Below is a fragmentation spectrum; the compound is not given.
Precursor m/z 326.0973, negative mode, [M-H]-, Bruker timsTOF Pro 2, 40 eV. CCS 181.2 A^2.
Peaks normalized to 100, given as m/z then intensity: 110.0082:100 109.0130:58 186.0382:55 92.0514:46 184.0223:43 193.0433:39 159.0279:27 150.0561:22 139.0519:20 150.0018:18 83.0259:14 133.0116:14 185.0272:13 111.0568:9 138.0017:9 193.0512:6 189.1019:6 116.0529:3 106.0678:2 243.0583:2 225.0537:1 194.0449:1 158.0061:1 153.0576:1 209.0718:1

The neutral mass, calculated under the [M-H]- assumption, is 326.0973 + 1.0073 = 327.1046 Da.
Taking C17H17N3O2S from the 56 candidates at 10 ppm (+1.3 ppm error, RDBE 11).
Peak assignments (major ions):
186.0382 C11H8NS-, loss of C6H8N2O2
184.0223 C11H6NS-, loss of C6H10N2O2
139.0519 C6H7N2O2-, loss of C11H9NS
110.0082 C5H4NS-, loss of C12H12N2O2
109.0130 C6H5S-, loss of C11H11N3O2
Product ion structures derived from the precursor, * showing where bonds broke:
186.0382 *c1cccnc1Sc1ccccc1
184.0223 *c1cccnc1Sc1ccccc1
139.0519 *C(=O)NCC(=O)NCC=C
110.0082 *Sc1ncccc1*
Formula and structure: C17H17N3O2S; C=CCNC(=O)CNC(=O)c1cccnc1Sc1ccccc1
